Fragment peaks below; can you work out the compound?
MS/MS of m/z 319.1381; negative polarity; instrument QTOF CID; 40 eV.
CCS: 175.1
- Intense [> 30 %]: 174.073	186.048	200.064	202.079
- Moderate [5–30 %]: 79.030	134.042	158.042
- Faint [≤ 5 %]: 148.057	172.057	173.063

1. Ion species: [M-H]-
2. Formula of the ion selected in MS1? C16H17F2N4O-
3. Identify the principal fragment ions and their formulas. 202.079 C11H9FN3-, 174.073 C11H9FN-, 172.057 C11H7FN-, 79.030 C4H3N2-
4. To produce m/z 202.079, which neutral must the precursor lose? C5H8FNO
5. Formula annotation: C16H18F2N4O
6. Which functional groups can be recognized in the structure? urea, benzene ring, pyrazole, aryl fluoride
7. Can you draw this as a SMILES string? c1nn(Cc2cc(F)ccc2F)c(NC(=O)NCC2CC2)c1C
